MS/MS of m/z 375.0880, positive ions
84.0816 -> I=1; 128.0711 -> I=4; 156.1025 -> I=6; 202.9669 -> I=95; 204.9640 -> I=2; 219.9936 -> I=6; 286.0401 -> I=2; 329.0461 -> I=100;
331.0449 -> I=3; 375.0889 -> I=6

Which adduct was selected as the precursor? [M+H]+. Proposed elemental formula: C16H20Cl2N2O4. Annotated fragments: 329.0461 C14H15Cl2N2O3+, 219.9936 C8H8Cl2NO2+, 202.9669 C8H5Cl2O2+, 156.1025 C8H14NO2+, 128.0711 C6H10NO2+. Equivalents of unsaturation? 7. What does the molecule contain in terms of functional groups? amide, methoxy, carbamate, benzene ring, piperidine, aryl chloride. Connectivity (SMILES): CCOC(=O)N1CCC(NC(=O)c2cc(Cl)c(OC)c(Cl)c2)CC1. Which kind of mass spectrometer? Bruker timsTOF Pro 2. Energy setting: 20 eV. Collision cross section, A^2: 188.1.
